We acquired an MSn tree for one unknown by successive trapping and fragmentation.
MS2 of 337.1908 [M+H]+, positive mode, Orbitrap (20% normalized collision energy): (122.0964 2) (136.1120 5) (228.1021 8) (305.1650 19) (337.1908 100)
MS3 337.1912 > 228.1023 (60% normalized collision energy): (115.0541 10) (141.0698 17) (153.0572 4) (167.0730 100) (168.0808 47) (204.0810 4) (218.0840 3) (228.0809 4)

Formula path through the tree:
C21H25N2O2+ -(C7H11N)-> C14H14NO2+
Question: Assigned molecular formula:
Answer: C21H24N2O2
Question: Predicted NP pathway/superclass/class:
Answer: Alkaloids; Tryptophan alkaloids
Question: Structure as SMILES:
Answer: CCC12C=CCN3CCC4(C(=C(C(=O)OC)C1)Nc1ccccc14)C32
Question: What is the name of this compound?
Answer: Tabersonine
Question: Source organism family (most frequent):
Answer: Apocynaceae
